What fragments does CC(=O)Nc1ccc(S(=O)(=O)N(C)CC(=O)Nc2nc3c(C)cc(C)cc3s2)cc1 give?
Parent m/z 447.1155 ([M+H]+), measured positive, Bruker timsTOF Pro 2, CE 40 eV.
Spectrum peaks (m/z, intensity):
108.045	113
134.061	328	C8H8NO+
150.055	63
179.064	170	C9H11N2S+
191.064	182	C10H11N2S+
198.022	999	C8H8NO3S+
205.043	67	C10H9N2OS+
